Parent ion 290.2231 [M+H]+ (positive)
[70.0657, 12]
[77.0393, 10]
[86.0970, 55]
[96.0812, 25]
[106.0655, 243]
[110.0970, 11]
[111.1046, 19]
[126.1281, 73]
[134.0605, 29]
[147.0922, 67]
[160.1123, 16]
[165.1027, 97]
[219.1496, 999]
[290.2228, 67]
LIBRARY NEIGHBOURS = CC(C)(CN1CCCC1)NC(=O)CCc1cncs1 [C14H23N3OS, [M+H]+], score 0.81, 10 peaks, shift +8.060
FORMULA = C17H27N3O
NEUTRAL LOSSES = C4H9N (pyrrolidine) to 219.1496
SMILES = CN(C(=O)CCc1ccncc1)C(C)(C)CN1CCCC1
INSTRUMENT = Bruker timsTOF Pro 2
COLLISION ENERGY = 20/40/60 eV combined
CCS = 166.8
